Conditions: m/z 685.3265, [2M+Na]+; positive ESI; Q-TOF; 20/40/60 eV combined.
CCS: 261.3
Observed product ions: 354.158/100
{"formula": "C21H21N3O"}
